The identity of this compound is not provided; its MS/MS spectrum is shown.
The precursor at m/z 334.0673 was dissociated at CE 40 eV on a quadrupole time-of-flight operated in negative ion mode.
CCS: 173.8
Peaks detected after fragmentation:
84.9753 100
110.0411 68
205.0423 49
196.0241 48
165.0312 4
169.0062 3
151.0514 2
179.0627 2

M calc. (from [M-H]-): 334.0673 + 1.0073 = 335.0746 Da
Formula: C15H14FN3O3S, +1.7 ppm, RDBE 10 (one of 89 candidates at 10 ppm).
Formulas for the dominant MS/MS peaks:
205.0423 C10H6FN2O2-, loss of C5H7NOS
196.0241 C9H7FNOS-, loss of C6H6N2O2
165.0312 C7H5N2O3-, loss of C8H8FNS
110.0411 C6H5FN-, loss of C9H8N2O3S
84.9753 C3HOS-, loss of C12H12FN3O2
Rough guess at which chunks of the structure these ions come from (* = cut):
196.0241 *SCC(*)C(=O)Nc1cccc(F)c1
110.0411 *Nc1cccc(F)c1
Assigned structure Cc1cc(C(=O)N2CSCC2C(=O)Nc2cccc(F)c2)on1; molecular formula C15H14FN3O3S.
